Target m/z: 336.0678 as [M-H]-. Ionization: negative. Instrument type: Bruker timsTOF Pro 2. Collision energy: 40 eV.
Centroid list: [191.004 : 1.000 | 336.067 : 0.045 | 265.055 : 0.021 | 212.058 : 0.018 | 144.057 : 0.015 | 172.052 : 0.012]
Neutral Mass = 337.0746
Precursor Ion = C15H10N7OS-
Fragments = 191.004 C7H3N4OS-
Formula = C15H11N7OS
Rdbe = 14
Groups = amide; benzene ring; thiophene
Smiles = O=C(Nc1nnc(-c2cccs2)[nH]1)c1cccc(-n2cncn2)c1
